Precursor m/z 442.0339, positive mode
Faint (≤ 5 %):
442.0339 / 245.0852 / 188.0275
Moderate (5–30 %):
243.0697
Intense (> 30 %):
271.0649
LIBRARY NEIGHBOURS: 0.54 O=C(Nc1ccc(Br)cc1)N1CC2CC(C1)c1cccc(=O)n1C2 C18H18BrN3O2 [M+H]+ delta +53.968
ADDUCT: [M+H]+
FORMULA: C19H16BrN5OS
SMILES: CCc1nnc2c(SCC(=O)Nc3ccccc3Br)nc3ccccc3n12
INSTRUMENT: Orbitrap ID-X
COLLISION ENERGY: 20% (normalized)
